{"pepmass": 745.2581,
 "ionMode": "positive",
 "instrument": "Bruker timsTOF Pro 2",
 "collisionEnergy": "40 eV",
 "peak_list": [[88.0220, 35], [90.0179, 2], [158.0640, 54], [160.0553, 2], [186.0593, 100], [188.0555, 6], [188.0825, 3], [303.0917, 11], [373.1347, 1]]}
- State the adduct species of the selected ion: [2M+H]+
- Give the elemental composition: C18H20N4O3S
- Report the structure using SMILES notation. CCCC(=O)N1CSCC1C(=O)Nc1ccc(Oc2ncccn2)cc1
- Compound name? 3-butanoyl-N-[4-(pyrimidin-2-yloxy)phenyl]-1,3-thiazolidine-4-carboxamide
